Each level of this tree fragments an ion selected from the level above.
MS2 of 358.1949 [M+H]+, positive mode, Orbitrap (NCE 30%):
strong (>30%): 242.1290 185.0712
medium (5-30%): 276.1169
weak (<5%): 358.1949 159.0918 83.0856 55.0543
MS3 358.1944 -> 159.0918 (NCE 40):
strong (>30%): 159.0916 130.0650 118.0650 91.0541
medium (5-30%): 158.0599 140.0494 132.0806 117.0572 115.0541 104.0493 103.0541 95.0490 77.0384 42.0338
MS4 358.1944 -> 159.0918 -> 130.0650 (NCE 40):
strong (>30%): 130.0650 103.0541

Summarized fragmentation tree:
C20H28N3OS+ -(C10H17NOS)-> C10H11N2+ -(CH3N)-> C9H8N+
formula	C20H27N3OS
name	N-[3-(CYCLOHEXYLSULFANYL)PROPYL]-3-METHYL-1-PHENYL-1H-PYRAZOLE-5-CARBOXAMIDE
smiles	Cc1cc(C(=O)NCCCSC2CCCCC2)n(-c2ccccc2)n1
